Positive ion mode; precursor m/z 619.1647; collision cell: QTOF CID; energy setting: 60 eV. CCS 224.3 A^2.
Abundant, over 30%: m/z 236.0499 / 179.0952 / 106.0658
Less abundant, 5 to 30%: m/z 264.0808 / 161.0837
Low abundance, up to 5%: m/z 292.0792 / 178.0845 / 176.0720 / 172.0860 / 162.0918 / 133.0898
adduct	[2M+H]+
formula	C13H15N3O4S
fragments	133.0898 C9H11N+, 106.0658 C7H8N+
groups	carboxylic acid; aniline nitrogen; sulfonamide; benzene ring; imidazole
name	3-[4-(1H-imidazole-4-sulfonamido)phenyl]-2-methylpropanoic acid
smiles	CC(Cc1ccc(NS(=O)(=O)c2c[nH]cn2)cc1)C(=O)O
